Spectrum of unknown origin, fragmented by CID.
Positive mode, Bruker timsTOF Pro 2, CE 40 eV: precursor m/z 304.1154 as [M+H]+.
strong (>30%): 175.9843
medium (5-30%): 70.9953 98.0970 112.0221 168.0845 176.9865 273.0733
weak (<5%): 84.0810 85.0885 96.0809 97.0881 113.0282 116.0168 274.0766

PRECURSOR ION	C12H22N3O2S2+
DIAGNOSTIC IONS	84.0810 = tetrahydropyridinium (piperidine type)
FORMULA	C12H21N3O2S2
RDBE	4
GROUPS	secondary amine, sulfonamide, piperidine, thiazole
SMILES	O=S(=O)(c1sc(C)nc1C)N1CCC(CNC)CC1
